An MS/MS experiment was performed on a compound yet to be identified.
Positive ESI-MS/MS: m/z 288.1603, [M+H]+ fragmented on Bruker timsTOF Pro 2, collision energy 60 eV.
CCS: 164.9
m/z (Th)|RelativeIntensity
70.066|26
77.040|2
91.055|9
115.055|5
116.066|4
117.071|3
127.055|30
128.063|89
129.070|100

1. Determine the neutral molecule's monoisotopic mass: 287.1521
2. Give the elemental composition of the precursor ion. C17H22NO3+
3. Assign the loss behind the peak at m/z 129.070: C7H13NO3
4. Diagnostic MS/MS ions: 91.055 = benzyl/tropylium, 77.040 = phenyl, 70.066 = pyrrolinium (proline/pyrrolidine immonium)
5. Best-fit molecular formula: C17H21NO3
6. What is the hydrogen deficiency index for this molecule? 8
7. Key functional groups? carboxylic acid; amide; benzene ring; pyrrolidine
8. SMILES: O=C(O)C1CCCN1C(=O)CC1CCc2ccccc2C1
